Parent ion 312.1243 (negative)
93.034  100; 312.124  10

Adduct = [M-H]-
Candidate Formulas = C18H19NO4 (+0.5 ppm), C13H19F4NO3 (+4.7 ppm), C13H28ClNOS2 (+4.8 ppm); 18 CHNOPSFCl formulas within 5 ppm
Formula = C18H19NO4
Fragments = 93.034 C6H5O-
Rdbe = 10
Name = ethyl 3-(3-phenoxypropanoylamino)benzoate
Smiles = CCOC(=O)c1cccc(NC(=O)CCOc2ccccc2)c1
Instrument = Orbitrap ID-X
Collision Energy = 15% (normalized)
